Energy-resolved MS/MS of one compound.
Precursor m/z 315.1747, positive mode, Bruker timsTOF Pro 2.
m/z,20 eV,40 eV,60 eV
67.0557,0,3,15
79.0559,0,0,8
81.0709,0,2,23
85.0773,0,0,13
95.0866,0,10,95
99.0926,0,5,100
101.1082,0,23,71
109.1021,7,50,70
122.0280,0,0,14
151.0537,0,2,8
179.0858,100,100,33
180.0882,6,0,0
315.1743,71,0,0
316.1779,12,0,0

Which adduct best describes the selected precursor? [M+H]+
Q: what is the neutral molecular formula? C15H26N2O3S
Best-matching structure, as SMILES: O=C(CC1CC2CCC1C2)N1CCCN(S(C)(=O)=O)CC1
Record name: 2-{bicyclo[2.2.1]heptan-2-yl}-1-(4-methanesulfonyl-1,4-diazepan-1-yl)ethan-1-one
